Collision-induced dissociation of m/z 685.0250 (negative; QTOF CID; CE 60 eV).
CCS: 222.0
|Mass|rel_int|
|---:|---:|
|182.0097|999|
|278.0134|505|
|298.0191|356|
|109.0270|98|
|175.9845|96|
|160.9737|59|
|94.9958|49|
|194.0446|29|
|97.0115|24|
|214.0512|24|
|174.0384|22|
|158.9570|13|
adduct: [2M-H]-
formula: C11H12F3NO4S2
precursor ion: C22H23F6N2O8S4-
groups: carboxylic acid, sulfonamide, pyrrolidine, thiophene, trifluoromethyl
smiles: Cc1ccc(S(=O)(=O)N2CCC(C(=O)O)(C(F)(F)F)C2)s1
